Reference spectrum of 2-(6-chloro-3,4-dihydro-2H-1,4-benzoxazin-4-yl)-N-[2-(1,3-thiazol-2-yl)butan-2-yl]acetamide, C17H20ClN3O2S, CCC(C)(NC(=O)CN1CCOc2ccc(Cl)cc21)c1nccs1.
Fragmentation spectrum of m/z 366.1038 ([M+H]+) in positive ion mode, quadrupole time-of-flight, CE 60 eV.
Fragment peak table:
strong (>30%): 98.007 125.030 [C6H7NS+] 140.054 [C7H10NS+] 154.006 182.037 [C9H9ClNO+]
medium (5-30%): 86.007 [C3H4NS+] 99.000 99.014 112.022 [C5H6NS+] 124.022 [C6H6NS+] 126.995 [C6H4ClO+] 141.011 [C7H6ClO+] 146.061 [C9H8NO+]
weak (<5%): 91.055 [C7H7+] 167.014
CCS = 178.3
